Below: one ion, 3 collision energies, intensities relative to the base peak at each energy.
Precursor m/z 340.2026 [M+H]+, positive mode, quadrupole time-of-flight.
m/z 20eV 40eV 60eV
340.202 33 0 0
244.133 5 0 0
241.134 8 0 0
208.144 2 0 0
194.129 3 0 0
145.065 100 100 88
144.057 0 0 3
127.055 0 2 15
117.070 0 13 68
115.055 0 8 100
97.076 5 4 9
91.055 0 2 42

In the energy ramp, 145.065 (C10H9O+) starts as the base peak and 115.055 (C9H7+) ends as it.
Anyone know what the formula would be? C20H25N3O2. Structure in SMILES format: COC1CC(c2nc(C)c(C)[nH]2)N(CC2=Cc3ccccc3OC2)C1.
